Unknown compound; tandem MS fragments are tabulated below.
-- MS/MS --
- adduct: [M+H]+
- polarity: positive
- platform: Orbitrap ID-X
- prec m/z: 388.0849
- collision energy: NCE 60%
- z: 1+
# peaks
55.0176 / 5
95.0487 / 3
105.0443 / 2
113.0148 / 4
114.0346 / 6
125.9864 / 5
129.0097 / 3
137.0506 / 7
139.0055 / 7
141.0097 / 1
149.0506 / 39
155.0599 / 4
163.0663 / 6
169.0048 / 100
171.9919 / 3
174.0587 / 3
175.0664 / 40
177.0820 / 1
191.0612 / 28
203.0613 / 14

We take [M+H]+, so the intact neutral weighs 388.0849 - 1.0073 = 387.0776 Da.
Taking C19H15ClFN3O3 from the 80 candidates at 5 ppm (-2.5 ppm error, RDBE 13).
Explained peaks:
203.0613 C11H8FN2O+, loss of C8H8ClNO2
191.0612 C10H8FN2O+, loss of C9H8ClNO2
175.0664 C10H8FN2+, loss of C9H8ClNO3
169.0048 C8H6ClO2+, loss of C11H10FN3O
149.0506 C8H6FN2+, loss of C11H10ClNO3
Formula C19H15ClFN3O3 - structure COc1ccc(Cl)cc1C(=O)N1CCc2nc3ccc(F)cn3c(=O)c2C1.
